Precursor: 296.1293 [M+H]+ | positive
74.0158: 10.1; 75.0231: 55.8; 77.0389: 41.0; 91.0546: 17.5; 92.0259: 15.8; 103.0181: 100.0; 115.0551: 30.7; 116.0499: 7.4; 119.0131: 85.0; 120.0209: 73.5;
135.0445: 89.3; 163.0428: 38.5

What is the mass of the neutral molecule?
295.1208
Possible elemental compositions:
C12H23Cl2N3O (+0.7 ppm), C13H20F3NOS (+0.9 ppm), C18H17NO3 (+4.0 ppm), C10H21N3O5S (+6.2 ppm); 27 CHNOPSFCl formulas within 10 ppm
Which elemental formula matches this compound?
C18H17NO3
Informative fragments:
91.0546 = benzyl/tropylium; 77.0389 = phenyl
What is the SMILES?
COC(=O)c1ccc(C(=O)N2CCc3ccccc3C2)cc1
Which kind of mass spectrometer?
Bruker timsTOF Pro 2
CE:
60 eV
